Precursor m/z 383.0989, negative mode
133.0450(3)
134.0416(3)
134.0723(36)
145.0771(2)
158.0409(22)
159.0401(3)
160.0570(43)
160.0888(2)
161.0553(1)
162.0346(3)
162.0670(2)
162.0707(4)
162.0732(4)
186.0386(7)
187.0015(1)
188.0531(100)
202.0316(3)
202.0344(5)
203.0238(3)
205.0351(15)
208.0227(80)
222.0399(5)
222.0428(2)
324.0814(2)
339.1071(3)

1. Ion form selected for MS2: [M-H]-
2. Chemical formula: C19H17FN4O2S
3. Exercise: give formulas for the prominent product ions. 222.0399 C11H9FNOS-, 188.0531 C11H10NS-, 186.0386 C11H8NS-, 134.0723 C7H8N3-
4. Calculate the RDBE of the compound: 13
5. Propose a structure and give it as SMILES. Cc1sc(=O)n(CC(=O)Nc2ccc(C3CC3)nn2)c1-c1ccc(F)cc1
6. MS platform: Bruker timsTOF Pro 2
7. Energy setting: 40 eV
8. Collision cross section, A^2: 193.5
